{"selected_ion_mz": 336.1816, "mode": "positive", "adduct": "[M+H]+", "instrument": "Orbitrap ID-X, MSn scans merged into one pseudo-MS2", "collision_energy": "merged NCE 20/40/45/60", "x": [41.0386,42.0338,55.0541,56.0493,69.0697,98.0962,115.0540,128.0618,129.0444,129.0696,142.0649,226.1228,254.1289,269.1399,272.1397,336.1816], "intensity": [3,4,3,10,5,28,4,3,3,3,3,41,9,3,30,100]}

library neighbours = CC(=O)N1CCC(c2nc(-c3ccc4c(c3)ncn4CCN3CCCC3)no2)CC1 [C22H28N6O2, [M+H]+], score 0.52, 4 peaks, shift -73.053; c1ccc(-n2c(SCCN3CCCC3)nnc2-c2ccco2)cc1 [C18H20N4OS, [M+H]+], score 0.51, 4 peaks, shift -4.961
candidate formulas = C19H21N5O (-0.9 ppm), C18H25NO5 (+3.1 ppm), C16H22FN5O2 (-4.3 ppm); 12 CHNOPSFCl formulas within 5 ppm
formula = C19H21N5O
precursor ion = C19H22N5O+
fragments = 129.0444 C8H5N2+, 98.0962 C6H12N+, 69.0697 C5H9+, 56.0493 C3H6N+, 55.0541 C4H7+, 42.0338 C2H4N+
smiles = C1CN(c2nnc(-c3nc(C4CC4)no3)c3ccccc23)CCC1C
name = 1-(3-CYCLOPROPYL-1,2,4-OXADIAZOL-5-YL)-4-(4-METHYLPIPERIDIN-1-YL)PHTHALAZINE
